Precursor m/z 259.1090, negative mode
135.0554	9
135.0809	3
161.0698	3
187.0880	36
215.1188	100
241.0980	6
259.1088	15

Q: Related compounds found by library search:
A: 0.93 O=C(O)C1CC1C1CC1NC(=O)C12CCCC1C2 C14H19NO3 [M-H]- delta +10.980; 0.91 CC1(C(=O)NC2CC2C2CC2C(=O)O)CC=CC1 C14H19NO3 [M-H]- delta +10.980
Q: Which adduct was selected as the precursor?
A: [M-H]-
Q: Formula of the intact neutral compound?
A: C14H16N2O3
Q: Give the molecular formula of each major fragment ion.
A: 241.0980 C14H13N2O2-; 215.1188 C13H15N2O-; 187.0880 C11H11N2O-; 135.0554 C7H7N2O-
Q: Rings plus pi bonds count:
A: 8
Q: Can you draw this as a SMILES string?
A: Cc1ccnc(C(=O)NC2CC2C2CC2C(=O)O)c1
Q: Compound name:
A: (1RS,1'RS&,2RS,2'RS&)-2'-(4-methylpyridine-2-amido)-[1,1'-bi(cyclopropane)]-2-carboxylic acid
Q: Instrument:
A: Bruker timsTOF Pro 2
Q: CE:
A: 20 eV
Q: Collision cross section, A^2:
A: 160.6
